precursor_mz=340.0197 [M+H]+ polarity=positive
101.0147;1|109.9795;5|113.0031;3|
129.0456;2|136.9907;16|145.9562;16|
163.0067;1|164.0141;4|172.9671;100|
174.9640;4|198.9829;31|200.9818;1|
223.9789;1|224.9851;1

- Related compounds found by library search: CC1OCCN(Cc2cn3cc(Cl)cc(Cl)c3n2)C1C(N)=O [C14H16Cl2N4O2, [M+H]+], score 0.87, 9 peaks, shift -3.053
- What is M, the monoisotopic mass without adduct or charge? 339.0112
- From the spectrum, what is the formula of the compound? C13H11Cl2N5S
- Substructures: thioether, pyridine, imidazole, pyrimidine, aryl chloride
- Write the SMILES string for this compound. Cc1cc(N)nc(SCc2cn3cc(Cl)cc(Cl)c3n2)n1
- Title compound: 2-[({6,8-dichloroimidazo[1,2-a]pyridin-2-yl}methyl)sulfanyl]-6-methylpyrimidin-4-amine
- Which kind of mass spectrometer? Bruker timsTOF Pro 2
- CE: 60 eV
- Collision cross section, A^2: 171.7
